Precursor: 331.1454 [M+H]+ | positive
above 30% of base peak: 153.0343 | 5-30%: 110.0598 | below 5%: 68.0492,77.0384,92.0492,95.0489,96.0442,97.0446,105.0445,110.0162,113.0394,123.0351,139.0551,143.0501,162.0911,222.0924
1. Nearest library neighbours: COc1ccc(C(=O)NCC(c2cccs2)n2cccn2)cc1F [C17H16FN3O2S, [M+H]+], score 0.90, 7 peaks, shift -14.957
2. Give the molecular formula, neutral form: C18H19FN2O3
3. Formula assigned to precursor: C18H20FN2O3+
4. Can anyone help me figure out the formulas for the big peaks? 153.0343 C8H6FO2+, 110.0598 C6H8NO+
5. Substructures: amide; methoxy; benzene ring; pyridine; pyrrolidine; aryl fluoride
6. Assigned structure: COc1ccc(C(=O)N2CCC(Oc3ccc(C)cn3)C2)cc1F
7. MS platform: Orbitrap ID-X
8. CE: 60% (normalized)
